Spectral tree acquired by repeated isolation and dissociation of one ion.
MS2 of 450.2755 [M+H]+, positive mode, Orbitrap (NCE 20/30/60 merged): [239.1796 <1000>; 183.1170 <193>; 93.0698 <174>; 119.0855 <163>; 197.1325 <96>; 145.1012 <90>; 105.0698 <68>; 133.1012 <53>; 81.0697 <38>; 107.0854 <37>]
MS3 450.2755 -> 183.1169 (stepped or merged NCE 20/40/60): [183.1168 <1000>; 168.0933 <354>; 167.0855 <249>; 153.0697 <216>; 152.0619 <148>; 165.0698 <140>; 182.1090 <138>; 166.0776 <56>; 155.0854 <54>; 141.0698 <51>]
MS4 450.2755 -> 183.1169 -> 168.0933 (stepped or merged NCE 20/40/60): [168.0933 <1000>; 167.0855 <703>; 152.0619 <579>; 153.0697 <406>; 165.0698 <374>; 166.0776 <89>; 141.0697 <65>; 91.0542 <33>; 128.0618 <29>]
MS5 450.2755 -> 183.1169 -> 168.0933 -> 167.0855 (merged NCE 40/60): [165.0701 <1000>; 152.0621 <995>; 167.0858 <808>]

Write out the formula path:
C27H36N3O3+ -(C13H21N3O3)-> C14H15+ -(CH3)-> C13H12+ -(H)-> C13H11+
1. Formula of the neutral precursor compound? C27H35N3O3
2. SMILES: Cc1ccc(C23CC4CC(CC(C(=O)N5CCC6(CC5)NC(=O)N(C)C6=O)(C4)C2)C3)cc1C
